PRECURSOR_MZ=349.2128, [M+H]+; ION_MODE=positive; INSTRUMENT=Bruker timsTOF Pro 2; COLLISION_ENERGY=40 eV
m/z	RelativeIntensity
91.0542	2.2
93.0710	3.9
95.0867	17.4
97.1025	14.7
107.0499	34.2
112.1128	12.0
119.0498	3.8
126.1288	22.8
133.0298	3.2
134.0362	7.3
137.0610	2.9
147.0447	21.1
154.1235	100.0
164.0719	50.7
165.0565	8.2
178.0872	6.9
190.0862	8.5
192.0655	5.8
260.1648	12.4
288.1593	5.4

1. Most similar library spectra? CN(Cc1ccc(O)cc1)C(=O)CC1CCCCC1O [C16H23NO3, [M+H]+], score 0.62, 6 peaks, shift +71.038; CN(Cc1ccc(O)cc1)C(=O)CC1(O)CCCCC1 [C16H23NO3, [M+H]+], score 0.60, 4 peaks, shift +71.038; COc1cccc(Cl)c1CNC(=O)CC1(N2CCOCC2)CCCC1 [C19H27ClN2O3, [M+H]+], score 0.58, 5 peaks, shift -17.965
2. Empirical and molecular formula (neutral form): C19H28N2O4
3. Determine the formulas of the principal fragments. 260.1648 C16H22NO2+; 164.0719 C9H10NO2+; 154.1235 C9H16NO+; 147.0447 C9H7O2+; 126.1288 C8H16N+; 107.0499 C7H7O+; 97.1025 C7H13+; 95.0867 C7H11+
4. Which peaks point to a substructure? 107.0499 = hydroxybenzyl
5. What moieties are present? amide; alcohol; benzene ring
6. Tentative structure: C1CC(C)CCC1NC(=O)COc1ccc(CC(=O)NCCO)cc1
